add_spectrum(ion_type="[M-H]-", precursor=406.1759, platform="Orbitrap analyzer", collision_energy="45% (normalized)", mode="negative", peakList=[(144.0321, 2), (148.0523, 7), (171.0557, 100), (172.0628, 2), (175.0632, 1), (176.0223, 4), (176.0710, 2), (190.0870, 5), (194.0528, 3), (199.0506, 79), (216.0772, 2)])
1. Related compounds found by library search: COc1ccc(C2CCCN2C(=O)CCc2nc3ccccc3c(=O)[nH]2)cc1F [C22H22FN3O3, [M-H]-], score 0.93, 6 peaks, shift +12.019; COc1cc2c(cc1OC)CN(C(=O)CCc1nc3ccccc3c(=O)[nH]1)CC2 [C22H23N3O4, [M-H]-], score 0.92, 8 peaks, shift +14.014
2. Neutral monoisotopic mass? 407.1845
3. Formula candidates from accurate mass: C13H26ClF4N7O (+2.0 ppm), C15H26F5N3O4 (-2.9 ppm), C23H25N3O4 (-3.3 ppm), C15H27ClFN7O3 (-4.0 ppm); 54 CHNOPSFCl formulas within 5 ppm
4. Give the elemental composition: C23H25N3O4
5. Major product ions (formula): 199.0506 C11H7N2O2-; 190.0870 C11H12NO2-; 171.0557 C10H7N2O-
6. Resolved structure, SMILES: COc1ccc(C2CCCN2C(=O)CCc2nc(=O)c3ccccc3[nH]2)cc1OC
7. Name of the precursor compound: 2-{3-[2-(3,4-dimethoxyphenyl)pyrrolidin-1-yl]-3-oxopropyl}-3,4-dihydroquinazolin-4-one
